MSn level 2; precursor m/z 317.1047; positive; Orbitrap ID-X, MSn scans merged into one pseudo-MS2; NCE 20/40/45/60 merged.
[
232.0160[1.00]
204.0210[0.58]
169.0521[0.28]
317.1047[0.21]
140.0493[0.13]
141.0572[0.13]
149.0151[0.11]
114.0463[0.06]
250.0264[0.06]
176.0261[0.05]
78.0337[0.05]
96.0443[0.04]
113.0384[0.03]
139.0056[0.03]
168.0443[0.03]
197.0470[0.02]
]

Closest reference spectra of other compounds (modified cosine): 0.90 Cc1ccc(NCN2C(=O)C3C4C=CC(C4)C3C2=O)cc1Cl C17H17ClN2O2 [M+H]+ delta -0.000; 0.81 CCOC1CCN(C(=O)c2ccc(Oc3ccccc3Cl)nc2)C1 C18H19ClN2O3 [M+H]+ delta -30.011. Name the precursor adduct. [M+H]+. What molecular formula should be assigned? C17H17ClN2O2. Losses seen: C5H11N (piperidine) to 232.0160. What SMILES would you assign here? O=C(c1cccnc1Oc1ccccc1Cl)N1CCCCC1. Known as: 2-(2-chlorophenoxy)-3-(1-piperidinylcarbonyl)pyridine.
